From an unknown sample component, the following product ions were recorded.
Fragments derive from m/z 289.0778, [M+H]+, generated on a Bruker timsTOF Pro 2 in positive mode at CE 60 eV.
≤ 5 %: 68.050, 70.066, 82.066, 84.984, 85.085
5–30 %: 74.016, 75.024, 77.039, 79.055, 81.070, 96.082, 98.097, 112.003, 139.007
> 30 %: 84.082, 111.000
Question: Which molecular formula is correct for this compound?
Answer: C12H17ClN2O2S
Question: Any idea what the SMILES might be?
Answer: O=S(=O)(NCC1CCCCN1)c1ccccc1Cl
